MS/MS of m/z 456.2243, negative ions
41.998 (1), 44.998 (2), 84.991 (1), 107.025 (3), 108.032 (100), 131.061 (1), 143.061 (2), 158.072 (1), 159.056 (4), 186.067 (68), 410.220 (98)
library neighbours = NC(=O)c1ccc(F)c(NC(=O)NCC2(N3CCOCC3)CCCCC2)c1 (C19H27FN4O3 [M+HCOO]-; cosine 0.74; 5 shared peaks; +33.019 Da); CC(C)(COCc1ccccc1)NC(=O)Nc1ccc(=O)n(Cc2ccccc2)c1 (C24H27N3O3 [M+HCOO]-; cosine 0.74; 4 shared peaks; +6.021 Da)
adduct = [M+HCOO]-
formula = C22H29N5O3
fragments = 410.220 C22H28N5O3-, 186.067 C10H8N3O-, 159.056 C9H7N2O-
smiles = CCC(CC)C(=O)N1CCC(NC(=O)Nc2ccc(Oc3cccnc3)nc2)CC1
instrument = Orbitrap ID-X
collision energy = merged NCE 15/20/60
